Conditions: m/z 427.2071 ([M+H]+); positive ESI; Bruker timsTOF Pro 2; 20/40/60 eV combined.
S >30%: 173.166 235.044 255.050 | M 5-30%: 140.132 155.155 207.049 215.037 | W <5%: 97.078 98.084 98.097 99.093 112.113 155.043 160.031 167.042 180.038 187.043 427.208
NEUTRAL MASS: 426.1991
CANDIDATE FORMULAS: C21H28F6O2 (+1.1 ppm), C19H25F3N6O2 (+1.7 ppm), C16H29F3N6O2S (-6.2 ppm); 131 CHNOPSFCl formulas within 10 ppm
FORMULA: C19H25F3N6O2
FRAGMENTS: 255.050 C10H6F3N4O+; 173.166 C9H21N2O+; 155.155 C9H19N2+; 140.132 C8H16N2+; 112.113 C7H14N+
RDBE: 9
SMILES: CC1CN(CC(C)(C)O)CCN1C(=O)Nc1ccn(-c2ncccc2C(F)(F)F)n1
